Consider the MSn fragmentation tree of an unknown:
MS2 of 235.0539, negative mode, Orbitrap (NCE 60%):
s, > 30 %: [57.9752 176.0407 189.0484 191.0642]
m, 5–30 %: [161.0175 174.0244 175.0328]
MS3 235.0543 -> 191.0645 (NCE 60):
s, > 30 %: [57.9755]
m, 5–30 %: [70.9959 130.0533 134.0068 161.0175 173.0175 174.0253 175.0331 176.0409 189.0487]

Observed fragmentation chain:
C11H11N2O2S- -(CO2)-> C10H11N2S-
Question: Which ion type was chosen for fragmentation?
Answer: [M-H]-
Question: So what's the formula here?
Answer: C11H12N2O2S
Question: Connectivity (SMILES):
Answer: CCc1nc(C)c2c(C)c(C(=O)O)sc2n1
